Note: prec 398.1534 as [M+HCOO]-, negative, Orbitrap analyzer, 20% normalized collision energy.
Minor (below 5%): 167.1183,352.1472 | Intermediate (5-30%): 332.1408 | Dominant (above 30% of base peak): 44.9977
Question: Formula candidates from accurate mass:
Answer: C17H21F2N3O3 (+0.3 ppm), C15H23F4N3S (+0.9 ppm), C11H23N5O8 (+1.5 ppm), C11H22F2N7O2P (+3.2 ppm); 29 CHNOPSFCl formulas within 5 ppm
Question: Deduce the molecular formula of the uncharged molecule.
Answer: C17H21F2N3O3
Question: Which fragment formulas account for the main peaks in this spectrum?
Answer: 332.1408 C17H19FN3O3-, 167.1183 C9H15N2O-
Question: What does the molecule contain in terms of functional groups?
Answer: amide; pyridine; piperidine
Question: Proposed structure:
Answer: O=C(NC1CC1)C1CCCN(C(=O)c2cccnc2OCC(F)F)C1
